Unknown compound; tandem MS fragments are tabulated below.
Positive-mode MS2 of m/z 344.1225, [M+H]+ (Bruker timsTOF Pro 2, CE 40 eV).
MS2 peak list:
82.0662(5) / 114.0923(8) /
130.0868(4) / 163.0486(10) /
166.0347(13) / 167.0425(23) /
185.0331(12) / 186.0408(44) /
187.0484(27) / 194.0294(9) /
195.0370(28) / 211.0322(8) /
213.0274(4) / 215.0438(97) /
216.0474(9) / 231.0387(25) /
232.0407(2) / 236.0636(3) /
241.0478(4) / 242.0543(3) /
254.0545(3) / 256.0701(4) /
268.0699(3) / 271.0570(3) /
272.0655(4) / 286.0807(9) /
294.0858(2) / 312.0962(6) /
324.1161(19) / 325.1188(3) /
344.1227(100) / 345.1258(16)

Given [M+H]+, one obtains M = 344.1225 - 1.0073 = 343.1152 Da.
Even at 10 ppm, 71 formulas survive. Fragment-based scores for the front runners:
C11H26N3O3PS2 -0.3 ppm, 86%
C10H22FN5O3S2 +1.2 ppm, 88%
C15H16F3N3O3 +2.5 ppm, 94%
C13H13N9O3 +3.2 ppm, 87%
C13H21N5O2S2 +4.5 ppm, 88%
Note: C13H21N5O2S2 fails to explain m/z 324.1161, but C15H16F3N3O3 accounts for it as C15H16F2N3O3+.
Assigned: C15H16F3N3O3; ppm error +2.5; rings + double bonds 8.
Reading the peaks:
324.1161 C15H16F2N3O3+, loss of hydrogen fluoride (FH)
312.0962 C14H13F3N3O2+, loss of methanol (CH4O)
286.0807 C12H11F3N3O2+, loss of C3H6O
215.0438 C9H6F3N2O+, loss of C6H11NO2
195.0370 C9H5F2N2O+, loss of C6H12FNO2
187.0484 C8H6F3N2+, loss of C7H11NO3
186.0408 C8H5F3N2+, loss of C7H12NO3
185.0331 C8H4F3N2+, loss of C7H13NO3
114.0923 C6H12NO+, loss of C9H5F3N2O2
Here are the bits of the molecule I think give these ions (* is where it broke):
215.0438 *C(=O)c1ccc2nc(C(F)(F)F)cn2c1
187.0484 *c1ccc2nc(C(F)(F)F)cn2c1
186.0408 *c1ccc2nc(C(F)(F)F)cn2c1
185.0331 *c1ccc2nc(C(F)(F)F)cn2c1
Result: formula C15H16F3N3O3, SMILES COC1CC(CO)N(C(=O)c2ccc3nc(C(F)(F)F)cn3c2)C1
